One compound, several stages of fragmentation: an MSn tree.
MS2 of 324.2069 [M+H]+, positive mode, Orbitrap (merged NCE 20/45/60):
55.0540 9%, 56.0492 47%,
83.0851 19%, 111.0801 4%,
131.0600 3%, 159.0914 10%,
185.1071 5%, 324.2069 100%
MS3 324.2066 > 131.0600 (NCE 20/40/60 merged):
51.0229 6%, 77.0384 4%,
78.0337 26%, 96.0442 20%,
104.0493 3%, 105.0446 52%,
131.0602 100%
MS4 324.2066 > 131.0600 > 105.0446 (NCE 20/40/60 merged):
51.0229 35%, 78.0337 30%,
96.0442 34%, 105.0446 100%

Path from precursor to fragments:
C20H26N3O+ -(C12H19NO)-> C8H7N2+ -(C2H2)-> C6H5N2+
formula	C20H25N3O
smiles	O=C(CC1CCCC1)N1CC(n2c(C3CC3)nc3ccccc32)C1
